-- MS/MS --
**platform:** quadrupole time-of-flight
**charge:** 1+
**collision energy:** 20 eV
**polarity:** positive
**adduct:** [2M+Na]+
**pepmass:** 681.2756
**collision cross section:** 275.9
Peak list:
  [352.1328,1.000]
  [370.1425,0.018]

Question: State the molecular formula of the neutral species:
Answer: C19H20FNO3
Question: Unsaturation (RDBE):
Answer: 10
